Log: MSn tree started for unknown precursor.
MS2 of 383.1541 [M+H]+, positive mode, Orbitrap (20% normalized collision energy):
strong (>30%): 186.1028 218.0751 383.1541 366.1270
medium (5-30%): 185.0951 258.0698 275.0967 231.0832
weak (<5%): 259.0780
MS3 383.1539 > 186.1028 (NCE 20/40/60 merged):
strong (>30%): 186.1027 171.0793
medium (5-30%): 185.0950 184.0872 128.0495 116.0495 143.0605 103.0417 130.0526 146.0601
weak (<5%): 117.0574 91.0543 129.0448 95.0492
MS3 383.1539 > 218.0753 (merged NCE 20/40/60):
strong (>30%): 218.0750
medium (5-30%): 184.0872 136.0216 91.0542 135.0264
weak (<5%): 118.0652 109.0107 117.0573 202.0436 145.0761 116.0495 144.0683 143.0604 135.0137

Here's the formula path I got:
C20H23N4O2S+ -(C9H11NO2S)-> C11H12N3+
C20H23N4O2S+ -(C9H11NO2)-> C11H12N3S+
From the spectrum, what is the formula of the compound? C20H22N4O2S. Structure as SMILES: CCc1ccccc1-n1c(COc2ccccc2C)nnc1SCC(N)=O. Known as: A2ti-1.
